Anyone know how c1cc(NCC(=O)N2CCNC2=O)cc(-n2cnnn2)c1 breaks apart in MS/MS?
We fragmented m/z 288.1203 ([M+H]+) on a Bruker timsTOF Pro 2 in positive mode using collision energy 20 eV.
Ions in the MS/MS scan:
strong (>30%): 127.051 [C5H7N2O2+] 146.072 [C8H8N3+]
medium (5-30%): 87.056 [C3H7N2O+] 174.066 [C9H8N3O+]
weak (<5%): 133.067 134.073 135.077
